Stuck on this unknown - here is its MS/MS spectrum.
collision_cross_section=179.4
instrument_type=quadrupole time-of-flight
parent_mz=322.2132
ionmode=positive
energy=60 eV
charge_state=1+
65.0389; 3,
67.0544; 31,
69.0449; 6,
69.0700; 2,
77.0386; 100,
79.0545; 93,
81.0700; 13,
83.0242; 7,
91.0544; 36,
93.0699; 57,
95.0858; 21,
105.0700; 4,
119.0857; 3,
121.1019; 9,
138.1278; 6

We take [M+H]+, so the intact neutral weighs 322.2132 - 1.0073 = 321.2059 Da.
Mass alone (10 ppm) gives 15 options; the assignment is C17H27N3O3, error +2.1 ppm, RDBE 6.
The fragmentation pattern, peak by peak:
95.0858 C7H11+, loss of C10H17N3O3
93.0699 C7H9+, loss of C10H19N3O3
91.0544 C7H7+, loss of C10H21N3O3
81.0700 C6H9+, loss of C11H19N3O3
79.0545 C6H7+, loss of C11H21N3O3
77.0386 C6H5+, loss of C11H23N3O3
67.0544 C5H7+, loss of C12H21N3O3
Substructures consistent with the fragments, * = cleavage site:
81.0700 *C1(*)CCCCC1
79.0545 *C1(*)CCCCC1
67.0544 *CCCCC*
Our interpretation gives N-{3-ethoxyspiro[3.5]nonan-1-yl}-3-(3-methyl-1,2,4-oxadiazol-5-yl)propanamide (C17H27N3O3): CCOC1CC(NC(=O)CCc2nc(C)no2)C12CCCCC2
